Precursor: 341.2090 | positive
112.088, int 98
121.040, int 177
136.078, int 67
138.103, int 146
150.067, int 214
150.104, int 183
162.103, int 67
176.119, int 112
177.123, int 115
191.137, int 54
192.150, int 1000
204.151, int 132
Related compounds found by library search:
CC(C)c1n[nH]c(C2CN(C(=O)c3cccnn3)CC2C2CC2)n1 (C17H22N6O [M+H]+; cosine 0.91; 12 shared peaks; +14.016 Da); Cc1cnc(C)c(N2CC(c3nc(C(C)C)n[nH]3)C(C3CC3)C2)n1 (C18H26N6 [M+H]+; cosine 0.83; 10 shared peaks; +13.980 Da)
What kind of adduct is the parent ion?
[M+H]+
Provide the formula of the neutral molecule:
C18H24N6O
Fragmentation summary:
192.150 C11H18N3+; 150.104 C8H12N3+; 150.067 C7H8N3O+; 138.103 C7H12N3+; 121.040 C6H5N2O+
Write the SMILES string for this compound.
Cc1ccc(C(=O)N2CC(c3nc(C(C)C)n[nH]3)C(C3CC3)C2)nn1
Instrument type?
Bruker timsTOF Pro 2
Collision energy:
40 eV
CCS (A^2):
182.0
